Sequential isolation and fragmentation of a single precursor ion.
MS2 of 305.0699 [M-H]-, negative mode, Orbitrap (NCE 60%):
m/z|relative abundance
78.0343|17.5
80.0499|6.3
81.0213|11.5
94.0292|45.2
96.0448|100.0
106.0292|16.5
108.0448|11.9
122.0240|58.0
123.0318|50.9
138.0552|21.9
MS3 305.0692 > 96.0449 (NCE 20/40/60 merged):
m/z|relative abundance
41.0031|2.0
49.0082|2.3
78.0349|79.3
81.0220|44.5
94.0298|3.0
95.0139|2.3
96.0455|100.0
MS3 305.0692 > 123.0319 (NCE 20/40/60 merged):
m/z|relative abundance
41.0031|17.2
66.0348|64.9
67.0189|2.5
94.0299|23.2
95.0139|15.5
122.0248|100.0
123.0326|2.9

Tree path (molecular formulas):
C15H14ClN2O3- -(C10H8ClNO2)-> C5H6NO-
C15H14ClN2O3- -(C9H9ClNO)-> C6H5NO2-
Formula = C15H15ClN2O3
Smiles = COc1cn(C)c(C(=O)NCc2ccc(Cl)cc2)cc1=O
